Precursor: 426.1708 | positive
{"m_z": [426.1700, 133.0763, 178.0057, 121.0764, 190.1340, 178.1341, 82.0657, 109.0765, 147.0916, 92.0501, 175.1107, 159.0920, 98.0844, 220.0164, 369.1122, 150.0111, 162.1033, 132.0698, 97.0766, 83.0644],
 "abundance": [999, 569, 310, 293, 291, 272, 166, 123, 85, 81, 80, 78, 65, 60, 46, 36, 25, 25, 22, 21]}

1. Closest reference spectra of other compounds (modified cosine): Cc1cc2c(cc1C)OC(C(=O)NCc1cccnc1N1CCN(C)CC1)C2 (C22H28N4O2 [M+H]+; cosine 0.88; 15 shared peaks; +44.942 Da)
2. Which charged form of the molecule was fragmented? [M+H]+
3. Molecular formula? C22H24ClN5O2
4. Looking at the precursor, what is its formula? C22H25ClN5O2+
5. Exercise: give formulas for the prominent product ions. 178.0057 C9H5ClNO+; 133.0763 C8H9N2+; 121.0764 C7H9N2+
6. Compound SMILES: Cc1onc(-c2ccccc2Cl)c1C(=O)NCc1cccnc1N1CCN(C)CC1
7. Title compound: 3-(2-chlorophenyl)-5-methyl-N-{[2-(4-methylpiperazin-1-yl)pyridin-3-yl]methyl}-1,2-oxazole-4-carboxamide
8. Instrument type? Bruker timsTOF Pro 2
9. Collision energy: stepped 20/40/60 eV
10. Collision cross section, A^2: 192.5
